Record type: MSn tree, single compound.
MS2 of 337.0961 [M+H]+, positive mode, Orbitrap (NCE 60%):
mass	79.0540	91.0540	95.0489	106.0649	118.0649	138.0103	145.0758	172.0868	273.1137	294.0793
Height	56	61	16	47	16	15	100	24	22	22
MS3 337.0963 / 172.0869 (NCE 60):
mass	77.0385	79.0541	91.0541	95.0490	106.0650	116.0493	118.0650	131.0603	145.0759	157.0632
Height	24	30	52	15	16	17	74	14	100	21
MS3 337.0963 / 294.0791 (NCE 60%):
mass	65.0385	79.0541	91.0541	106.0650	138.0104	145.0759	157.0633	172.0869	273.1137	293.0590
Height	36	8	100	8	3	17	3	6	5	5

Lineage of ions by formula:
C17H14ClN6+, minus HN3 gives C17H13ClN3+
FORMULA: C17H13ClN6
SMILES: c1cc(-n2nnnc2-c2cnn(-c3ccc(Cl)cc3)c2)ccc1C
